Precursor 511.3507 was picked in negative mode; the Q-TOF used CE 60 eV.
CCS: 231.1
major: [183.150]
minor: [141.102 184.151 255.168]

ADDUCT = [2M-H]-
FORMULA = C13H24N2O3
SMILES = CCCN1CCCCC1C(=O)N(C)CCC(=O)O
